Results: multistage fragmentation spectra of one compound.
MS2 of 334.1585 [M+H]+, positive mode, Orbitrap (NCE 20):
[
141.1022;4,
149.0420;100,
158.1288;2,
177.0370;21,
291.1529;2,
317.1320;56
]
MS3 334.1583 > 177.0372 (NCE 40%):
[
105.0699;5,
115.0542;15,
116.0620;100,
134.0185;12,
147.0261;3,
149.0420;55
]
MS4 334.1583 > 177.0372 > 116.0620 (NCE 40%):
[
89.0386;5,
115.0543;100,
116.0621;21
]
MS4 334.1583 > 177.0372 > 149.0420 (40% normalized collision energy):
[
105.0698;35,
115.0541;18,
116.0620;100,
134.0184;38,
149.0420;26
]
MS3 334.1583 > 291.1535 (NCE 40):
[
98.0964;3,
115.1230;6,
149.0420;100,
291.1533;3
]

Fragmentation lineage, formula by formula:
C17H24N3O2S+ -(C7H15N3O)-> C10H9OS+ -(CHOS)-> C9H8+
C17H24N3O2S+ -(C7H15N3O)-> C10H9OS+ -(CO)-> C9H9S+
C17H24N3O2S+ -(CHNO)-> C16H23N2OS+
formula: C17H23N3O2S
smiles: NC(=O)NCC1CCCN(C(=O)C2CCSc3ccccc32)C1
